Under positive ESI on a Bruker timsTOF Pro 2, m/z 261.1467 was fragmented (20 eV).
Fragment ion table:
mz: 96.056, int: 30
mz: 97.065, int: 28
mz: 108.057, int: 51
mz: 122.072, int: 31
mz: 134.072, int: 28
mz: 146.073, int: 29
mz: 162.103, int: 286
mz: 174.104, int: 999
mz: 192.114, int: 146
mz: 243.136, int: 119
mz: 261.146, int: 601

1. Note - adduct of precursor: [M+H]+
2. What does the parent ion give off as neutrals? H2O (water) to 243.136
3. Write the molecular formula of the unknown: C12H16N6O
4. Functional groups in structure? alcohol; aniline nitrogen; piperidine; pyrimidine
5. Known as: 1-(pyrimidin-2-yl)-3-[(1H-1,2,3-triazol-1-yl)methyl]piperidin-3-ol
6. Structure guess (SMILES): OC1(Cn2ccnn2)CCCN(c2ncccn2)C1
